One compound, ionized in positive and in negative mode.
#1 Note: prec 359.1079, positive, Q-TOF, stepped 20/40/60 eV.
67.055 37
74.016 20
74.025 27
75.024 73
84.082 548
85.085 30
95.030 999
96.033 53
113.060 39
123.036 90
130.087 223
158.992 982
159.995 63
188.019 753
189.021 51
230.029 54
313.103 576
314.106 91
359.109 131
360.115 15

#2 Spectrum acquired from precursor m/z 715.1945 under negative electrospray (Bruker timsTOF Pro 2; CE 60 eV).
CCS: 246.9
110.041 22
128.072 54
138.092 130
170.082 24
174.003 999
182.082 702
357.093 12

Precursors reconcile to 358.1006 from 359.1079 as [M+H]+; 358.1009 from 715.1945 as [2M-H]-.
{"formula": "C15H19FN2O5S", "fragments": "from the [2M-H]- precursor, 182.082 C9H12NO3-, 174.003 C6H5FNO2S-, 138.092 C8H12NO-, 128.072 C6H10NO2-", "smiles": "O=C(CCNS(=O)(=O)c1ccc(F)cc1)NC(CC1CC1)C(=O)O"}
